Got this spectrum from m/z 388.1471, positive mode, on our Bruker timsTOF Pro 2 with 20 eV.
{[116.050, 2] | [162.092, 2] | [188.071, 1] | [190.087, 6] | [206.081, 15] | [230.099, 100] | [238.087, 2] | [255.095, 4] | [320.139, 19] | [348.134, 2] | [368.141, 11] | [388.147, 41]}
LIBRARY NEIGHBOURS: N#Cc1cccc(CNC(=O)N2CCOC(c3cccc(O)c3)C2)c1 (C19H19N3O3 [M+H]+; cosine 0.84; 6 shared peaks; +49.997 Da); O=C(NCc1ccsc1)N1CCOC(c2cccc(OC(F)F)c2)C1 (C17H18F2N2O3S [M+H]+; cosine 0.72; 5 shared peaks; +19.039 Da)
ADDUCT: [M+H]+
NEUTRAL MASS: 387.1394
CANDIDATE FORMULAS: C20H19F2N3O3 (+1.0 ppm), C13H30N3O4PS2 (-4.4 ppm), C18H27FNO3PS (-9.1 ppm); 106 CHNOPSFCl formulas within 10 ppm
FORMULA: C20H19F2N3O3
FRAGMENTS: 368.141 C20H19FN3O3+, 320.139 C19H18N3O2+, 255.095 C12H13F2N2O2+, 230.099 C11H14F2NO2+, 206.081 C11H12NO3+
RDBE: 12
SMILES: N#Cc1cccc(CNC(=O)N2CCOC(c3cccc(OC(F)F)c3)C2)c1
